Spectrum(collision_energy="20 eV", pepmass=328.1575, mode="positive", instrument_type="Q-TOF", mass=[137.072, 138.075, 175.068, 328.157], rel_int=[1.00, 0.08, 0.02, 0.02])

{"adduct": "[M+H]+", "formula": "C17H18FN5O", "precursor_ion": "C17H19FN5O+", "fragments": "137.072 C7H9N2O+", "smiles": "Cc1nn(C)c(C)c1C(=O)NCc1ccn(-c2ccc(F)cc2)n1"}
